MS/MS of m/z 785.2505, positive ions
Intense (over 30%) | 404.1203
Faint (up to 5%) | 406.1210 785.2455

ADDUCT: [2M+Na]+
FORMULA: C18H18F3N3O3
INSTRUMENT: Bruker timsTOF Pro 2
COLLISION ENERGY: 20 eV
CCS: 283.0
